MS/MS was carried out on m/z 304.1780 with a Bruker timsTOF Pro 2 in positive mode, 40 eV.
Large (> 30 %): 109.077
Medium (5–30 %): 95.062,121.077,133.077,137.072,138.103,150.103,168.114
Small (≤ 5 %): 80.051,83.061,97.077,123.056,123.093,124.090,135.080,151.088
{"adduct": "[M+H]+", "formula": "C15H21N5O2", "smiles": "Cc1n[nH]c(C)c1CC(=O)NC1CCOC1c1cnn(C)c1", "name": "2-(3,5-dimethyl-1H-pyrazol-4-yl)-N-[(2R,3S)-2-(1-methyl-1H-pyrazol-4-yl)oxolan-3-yl]acetamide"}
